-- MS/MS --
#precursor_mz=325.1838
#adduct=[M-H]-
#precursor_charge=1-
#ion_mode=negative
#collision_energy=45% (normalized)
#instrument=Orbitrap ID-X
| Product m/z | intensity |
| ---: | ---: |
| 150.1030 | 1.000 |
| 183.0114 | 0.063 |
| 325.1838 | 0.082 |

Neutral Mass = 326.1918
Precursor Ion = C16H23F2N4O-
Fragments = 150.1030 C8H12N3-
Formula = C16H24F2N4O
Rdbe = 6
Smiles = O=C(NCC1CCCCC1(F)F)N1CCC(c2cnc[nH]2)CC1
